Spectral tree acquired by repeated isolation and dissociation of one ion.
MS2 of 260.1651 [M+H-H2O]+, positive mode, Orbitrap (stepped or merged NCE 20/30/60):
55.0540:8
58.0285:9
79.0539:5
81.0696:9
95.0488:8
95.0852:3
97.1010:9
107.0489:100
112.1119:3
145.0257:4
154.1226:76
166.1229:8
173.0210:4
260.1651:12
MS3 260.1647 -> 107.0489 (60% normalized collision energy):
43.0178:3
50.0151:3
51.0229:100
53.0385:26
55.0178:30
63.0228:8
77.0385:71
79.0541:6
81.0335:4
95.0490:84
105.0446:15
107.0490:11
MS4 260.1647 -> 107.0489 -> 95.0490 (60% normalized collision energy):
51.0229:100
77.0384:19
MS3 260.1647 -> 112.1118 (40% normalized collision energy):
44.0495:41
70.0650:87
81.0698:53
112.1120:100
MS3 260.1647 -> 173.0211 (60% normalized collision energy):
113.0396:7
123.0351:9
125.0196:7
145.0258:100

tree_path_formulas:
C16H22NO2+ -(C9H15NO)-> C7H7O+ -(C)-> C6H7O+
C16H22NO2+ -(C9H8O2)-> C7H14N+
Proposed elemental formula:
C16H23NO3
Annotated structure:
CN(Cc1ccc(O)cc1)C(=O)CC1(O)CCCCC1
